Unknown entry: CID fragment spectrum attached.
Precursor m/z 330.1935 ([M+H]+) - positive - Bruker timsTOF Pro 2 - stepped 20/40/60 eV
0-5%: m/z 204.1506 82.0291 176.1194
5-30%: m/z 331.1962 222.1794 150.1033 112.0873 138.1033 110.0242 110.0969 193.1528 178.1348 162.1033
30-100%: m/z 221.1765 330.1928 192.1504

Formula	C17H23N5O2
Smiles	CC(C)c1n[nH]c(C2CN(C(=O)Cc3ccon3)CC2C2CC2)n1
